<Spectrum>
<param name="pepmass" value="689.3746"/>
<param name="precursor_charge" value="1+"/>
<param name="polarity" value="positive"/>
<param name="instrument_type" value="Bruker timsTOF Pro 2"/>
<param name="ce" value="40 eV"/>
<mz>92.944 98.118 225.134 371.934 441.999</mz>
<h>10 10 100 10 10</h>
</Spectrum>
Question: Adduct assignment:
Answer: [2M+H]+
Question: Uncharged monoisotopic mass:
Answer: 344.1848
Question: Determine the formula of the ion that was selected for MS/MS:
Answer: C36H49N8O6+
Question: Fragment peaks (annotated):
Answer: 225.134 C10H17N4O2+
Question: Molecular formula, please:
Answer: C18H24N4O3
Question: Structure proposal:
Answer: CCn1cc(C2CN(C(=O)NC(C)c3cccc(O)c3)CCO2)cn1
Question: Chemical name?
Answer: 2-(1-ethyl-1H-pyrazol-4-yl)-N-[(1R)-1-(3-hydroxyphenyl)ethyl]morpholine-4-carboxamide
